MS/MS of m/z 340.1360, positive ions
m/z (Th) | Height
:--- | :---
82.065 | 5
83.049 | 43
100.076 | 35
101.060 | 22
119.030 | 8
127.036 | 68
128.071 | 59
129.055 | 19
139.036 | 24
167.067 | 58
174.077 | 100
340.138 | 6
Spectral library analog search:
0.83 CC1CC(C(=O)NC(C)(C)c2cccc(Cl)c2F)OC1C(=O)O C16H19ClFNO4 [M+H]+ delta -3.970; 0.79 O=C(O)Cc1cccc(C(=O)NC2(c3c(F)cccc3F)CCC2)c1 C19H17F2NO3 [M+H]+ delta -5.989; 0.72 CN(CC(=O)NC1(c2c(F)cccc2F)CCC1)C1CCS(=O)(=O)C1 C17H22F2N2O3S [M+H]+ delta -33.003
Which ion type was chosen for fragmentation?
[M+H]+
Proposed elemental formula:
C17H19F2NO4
Assign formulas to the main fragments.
174.077 C7H12NO4+; 167.067 C10H9F2+; 139.036 C8H5F2+; 128.071 C6H10NO2+; 127.036 C7H5F2+; 101.060 C5H9O2+; 100.076 C5H10NO+; 83.049 C5H7O+
Contained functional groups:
carboxylic acid, amide, benzene ring, aryl fluoride
Deduced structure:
CC1CC(C(=O)NC2(c3ccc(F)cc3F)CCC2)OC1C(=O)O
Instrument:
Bruker timsTOF Pro 2
Which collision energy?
stepped 20/40/60 eV
CCS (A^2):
174.6
